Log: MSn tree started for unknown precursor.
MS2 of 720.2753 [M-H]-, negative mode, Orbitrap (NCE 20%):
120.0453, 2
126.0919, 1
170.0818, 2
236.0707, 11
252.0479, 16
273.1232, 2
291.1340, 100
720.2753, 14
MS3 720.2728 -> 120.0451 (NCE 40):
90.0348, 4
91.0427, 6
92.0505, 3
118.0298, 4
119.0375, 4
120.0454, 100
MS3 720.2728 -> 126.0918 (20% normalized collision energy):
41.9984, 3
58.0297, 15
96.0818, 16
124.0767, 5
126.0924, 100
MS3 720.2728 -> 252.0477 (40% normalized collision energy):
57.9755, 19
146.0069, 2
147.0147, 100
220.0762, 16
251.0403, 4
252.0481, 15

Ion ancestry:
C41H42N3O7S- -(C34H36N2O6S)-> C7H6NO-
C41H42N3O7S- -(C34H30N2O6S)-> C7H12NO-
C41H42N3O7S- -(C26H32N2O6)-> C15H10NOS-
Which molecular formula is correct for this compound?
C41H43N3O7S
Any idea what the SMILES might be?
O=C(CCCCCCC(=O)Nc1ccc(C2OC(CSc3nc(-c4ccccc4)c(-c4ccccc4)o3)CC(c3ccc(CO)cc3)O2)cc1)NO
Proposed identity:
Tubacin
